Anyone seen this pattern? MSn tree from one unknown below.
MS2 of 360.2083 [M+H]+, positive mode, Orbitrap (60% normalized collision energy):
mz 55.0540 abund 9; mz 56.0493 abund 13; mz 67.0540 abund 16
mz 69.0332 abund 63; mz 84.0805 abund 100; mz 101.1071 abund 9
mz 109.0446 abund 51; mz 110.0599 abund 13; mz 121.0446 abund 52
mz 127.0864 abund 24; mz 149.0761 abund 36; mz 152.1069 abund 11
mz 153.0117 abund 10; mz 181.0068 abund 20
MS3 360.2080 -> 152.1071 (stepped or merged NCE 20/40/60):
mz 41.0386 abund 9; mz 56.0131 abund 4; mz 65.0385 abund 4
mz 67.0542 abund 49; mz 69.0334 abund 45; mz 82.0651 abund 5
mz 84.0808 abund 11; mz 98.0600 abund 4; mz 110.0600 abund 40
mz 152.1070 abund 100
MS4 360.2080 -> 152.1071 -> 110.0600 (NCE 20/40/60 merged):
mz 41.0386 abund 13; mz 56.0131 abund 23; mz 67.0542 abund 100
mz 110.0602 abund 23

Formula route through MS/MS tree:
C20H27FN3O2+ -(C11H13FN2O)-> C9H14NO+ -(C3H6)-> C6H8NO+
1. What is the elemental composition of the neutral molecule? C20H26FN3O2
2. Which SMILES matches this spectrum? O=C(NCC1(c2ccc(F)cc2)CC1)NC1CCN(C(=O)C2CC2)CC1
